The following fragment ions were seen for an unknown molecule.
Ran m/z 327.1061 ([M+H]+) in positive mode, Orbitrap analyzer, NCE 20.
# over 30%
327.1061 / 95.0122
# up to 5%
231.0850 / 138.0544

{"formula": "C14H13F3N4O2", "groups": "amide, piperazine, furan, trifluoromethyl", "smiles": "O=C(c1ccoc1)N1CCN(c2ccc(C(F)(F)F)nn2)CC1"}
